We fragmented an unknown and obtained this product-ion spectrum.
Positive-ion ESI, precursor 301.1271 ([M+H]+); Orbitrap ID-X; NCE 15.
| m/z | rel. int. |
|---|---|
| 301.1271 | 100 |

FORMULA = C13H15F3N4O
SMILES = CC(C)(C)C(NC(=O)c1ccnc2[nH]ncc12)C(F)(F)F
